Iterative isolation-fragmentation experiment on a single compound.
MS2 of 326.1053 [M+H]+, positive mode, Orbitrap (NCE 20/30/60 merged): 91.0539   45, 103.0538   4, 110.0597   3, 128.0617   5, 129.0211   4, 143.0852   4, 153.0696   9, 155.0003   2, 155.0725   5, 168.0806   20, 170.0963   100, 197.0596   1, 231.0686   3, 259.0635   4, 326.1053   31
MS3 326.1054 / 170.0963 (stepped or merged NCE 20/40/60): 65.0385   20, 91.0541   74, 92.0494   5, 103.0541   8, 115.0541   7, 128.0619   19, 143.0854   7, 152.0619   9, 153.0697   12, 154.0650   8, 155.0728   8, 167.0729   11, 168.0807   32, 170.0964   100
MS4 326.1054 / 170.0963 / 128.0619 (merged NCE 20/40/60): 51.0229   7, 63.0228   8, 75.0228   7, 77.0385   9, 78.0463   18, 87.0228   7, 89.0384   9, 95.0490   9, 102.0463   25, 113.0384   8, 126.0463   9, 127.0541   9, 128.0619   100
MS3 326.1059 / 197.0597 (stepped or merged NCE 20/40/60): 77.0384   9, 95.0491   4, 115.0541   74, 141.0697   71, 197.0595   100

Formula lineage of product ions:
C18H17ClN3O+, minus C6H5ClN2O gives C12H12N+, minus C2H4N gives C10H8+
{"formula": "C18H16ClN3O", "smiles": "O=C(Nc1ccc(Cl)cn1)C(Cc1ccccc1)n1cccc1"}
